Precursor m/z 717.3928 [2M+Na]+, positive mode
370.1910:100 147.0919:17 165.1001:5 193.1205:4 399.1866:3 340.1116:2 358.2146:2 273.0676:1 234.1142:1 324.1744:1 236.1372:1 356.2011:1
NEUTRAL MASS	347.2009
FORMULA	C19H26FN3O2
GROUPS	amide, urea, benzene ring, aryl fluoride
SMILES	CC(=O)N1CCCN(C(=O)NC(c2ccc(F)cc2)C2CCC2)CC1
INSTRUMENT	Bruker timsTOF Pro 2
COLLISION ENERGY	60 eV
CCS	259.6
